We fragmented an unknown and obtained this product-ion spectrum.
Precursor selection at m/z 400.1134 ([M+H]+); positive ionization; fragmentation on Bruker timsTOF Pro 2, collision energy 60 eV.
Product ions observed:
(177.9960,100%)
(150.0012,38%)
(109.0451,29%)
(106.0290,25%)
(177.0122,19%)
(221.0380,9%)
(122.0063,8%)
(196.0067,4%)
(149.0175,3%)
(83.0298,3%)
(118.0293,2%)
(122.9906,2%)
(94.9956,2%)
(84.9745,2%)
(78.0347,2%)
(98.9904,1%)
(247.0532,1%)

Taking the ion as [M+H]+, the neutral mass is 400.1134 - 1.0073 = 399.1061 Da.
Mass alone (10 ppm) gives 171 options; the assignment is C20H18FN3O3S, error +2.1 ppm, RDBE 13.
Breaking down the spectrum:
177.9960 C8H4NO2S+, loss of C12H15FN2O
177.0122 C8H5N2OS+, loss of C12H14FNO2
150.0012 C7H4NOS+, loss of C13H15FN2O2
109.0451 C7H6F+, loss of C13H13N3O3S; fluorobenzyl
106.0290 C6H4NO+, loss of C14H15FN2O2S
Annotated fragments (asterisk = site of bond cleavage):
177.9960 *C(=O)c1csc(-c2ccoc2)n1
150.0012 *c1csc(-c2ccoc2)n1
109.0451 *Cc1ccccc1F
Best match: 2-(2-fluorophenyl)-1-{4-[2-(furan-3-yl)-1,3-thiazole-4-carbonyl]piperazin-1-yl}ethan-1-one (C20H18FN3O3S), SMILES O=C(Cc1ccccc1F)N1CCN(C(=O)c2csc(-c3ccoc3)n2)CC1
